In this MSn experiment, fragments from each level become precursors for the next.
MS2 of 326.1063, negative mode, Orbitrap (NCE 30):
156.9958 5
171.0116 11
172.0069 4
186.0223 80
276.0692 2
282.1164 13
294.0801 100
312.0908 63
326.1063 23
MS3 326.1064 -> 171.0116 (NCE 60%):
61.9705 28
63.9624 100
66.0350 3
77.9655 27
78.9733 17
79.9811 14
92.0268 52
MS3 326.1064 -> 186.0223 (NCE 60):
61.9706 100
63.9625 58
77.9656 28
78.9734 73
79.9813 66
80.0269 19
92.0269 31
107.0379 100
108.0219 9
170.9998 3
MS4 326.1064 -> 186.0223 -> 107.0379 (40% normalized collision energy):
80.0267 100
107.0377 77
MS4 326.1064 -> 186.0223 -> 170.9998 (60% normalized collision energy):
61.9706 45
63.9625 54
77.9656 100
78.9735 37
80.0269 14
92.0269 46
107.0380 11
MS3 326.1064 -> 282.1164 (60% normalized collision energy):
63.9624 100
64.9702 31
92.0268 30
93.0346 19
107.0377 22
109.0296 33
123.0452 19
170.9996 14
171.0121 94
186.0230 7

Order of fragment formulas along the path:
C15H20NO5S- -(C8H13NO2)-> C7H7O3S-
C15H20NO5S- -(C8H12O2)-> C7H8NO3S- -(CH3O2S)-> C6H5NO-
C15H20NO5S- -(C8H12O2)-> C7H8NO3S- -(CH3)-> C6H5NO3S-
C15H20NO5S- -(CO2)-> C14H20NO3S-
Selected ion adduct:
[M-H]-
Which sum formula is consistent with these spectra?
C15H21NO5S
Can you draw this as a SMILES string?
COc1cccc(S(=O)(=O)N2CCC(CCC(=O)O)CC2)c1
